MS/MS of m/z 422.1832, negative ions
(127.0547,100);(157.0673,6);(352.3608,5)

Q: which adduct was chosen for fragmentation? [M+HCOO]-. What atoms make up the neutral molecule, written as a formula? C21H23N5O2. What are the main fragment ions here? 157.0673 C11H9O-; 127.0547 C10H7-. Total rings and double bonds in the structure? 13. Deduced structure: O=C(NCc1nnc2n1CCC2)N1CC(OCc2cccc3ccccc23)C1. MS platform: Bruker timsTOF Pro 2. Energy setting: 60 eV. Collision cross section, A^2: 203.3.
